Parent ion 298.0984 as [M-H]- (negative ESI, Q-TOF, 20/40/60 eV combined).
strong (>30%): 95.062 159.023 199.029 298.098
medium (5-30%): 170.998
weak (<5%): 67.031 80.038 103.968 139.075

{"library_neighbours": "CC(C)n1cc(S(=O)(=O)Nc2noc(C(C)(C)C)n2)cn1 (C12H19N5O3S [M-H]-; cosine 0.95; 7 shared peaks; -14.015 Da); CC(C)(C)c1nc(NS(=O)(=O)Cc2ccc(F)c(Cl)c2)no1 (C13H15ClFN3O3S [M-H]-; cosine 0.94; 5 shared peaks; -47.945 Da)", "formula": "C11H17N5O3S", "smiles": "CC(C)(C)c1nc(NS(=O)(=O)c2cnn(CC)c2)no1"}
